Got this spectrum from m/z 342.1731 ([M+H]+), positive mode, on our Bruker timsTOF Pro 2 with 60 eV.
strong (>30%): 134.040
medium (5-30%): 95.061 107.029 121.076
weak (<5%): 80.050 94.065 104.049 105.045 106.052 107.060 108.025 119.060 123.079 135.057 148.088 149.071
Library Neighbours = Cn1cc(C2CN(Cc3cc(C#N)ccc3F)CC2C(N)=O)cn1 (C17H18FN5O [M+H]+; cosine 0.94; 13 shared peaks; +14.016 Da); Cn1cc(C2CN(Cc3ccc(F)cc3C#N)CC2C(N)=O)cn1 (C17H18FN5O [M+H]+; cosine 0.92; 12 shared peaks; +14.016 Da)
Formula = C18H20FN5O
Smiles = CNC(=O)C1CN(Cc2cc(C#N)ccc2F)CC1c1cnn(C)c1
